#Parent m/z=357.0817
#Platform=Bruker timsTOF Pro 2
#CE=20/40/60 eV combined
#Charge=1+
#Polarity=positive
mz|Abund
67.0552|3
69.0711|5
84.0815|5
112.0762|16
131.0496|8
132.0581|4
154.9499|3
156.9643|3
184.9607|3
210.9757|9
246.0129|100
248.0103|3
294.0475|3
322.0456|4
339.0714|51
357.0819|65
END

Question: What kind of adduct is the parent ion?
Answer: [M+H]+
Question: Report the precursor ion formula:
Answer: C15H22BrN2O3+
Question: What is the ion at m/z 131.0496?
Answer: C9H7O+
Question: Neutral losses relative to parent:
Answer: H2O (water) to 339.0714
Question: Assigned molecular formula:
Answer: C15H21BrN2O3
Question: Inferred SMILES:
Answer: C1(C(=O)NCC(O)COc2ccccc2Br)CCCC1N
